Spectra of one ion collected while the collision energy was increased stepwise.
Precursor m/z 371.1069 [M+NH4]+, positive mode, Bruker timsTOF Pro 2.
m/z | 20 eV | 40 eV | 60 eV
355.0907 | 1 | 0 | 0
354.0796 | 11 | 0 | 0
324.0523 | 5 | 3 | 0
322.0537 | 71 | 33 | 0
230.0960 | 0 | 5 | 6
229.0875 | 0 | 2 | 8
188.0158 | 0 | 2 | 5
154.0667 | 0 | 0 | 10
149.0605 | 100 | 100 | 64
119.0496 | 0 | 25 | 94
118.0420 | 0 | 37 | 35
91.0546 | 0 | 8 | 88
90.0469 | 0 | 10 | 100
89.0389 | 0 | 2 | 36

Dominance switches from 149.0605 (C9H9O2+) to 90.0469 (C7H6+) across the collision energy range.
FORMULA	C19H15NO4S
SMILES	COC(=O)c1cccc(CN2c3cccc4cccc(c34)S2(=O)=O)c1
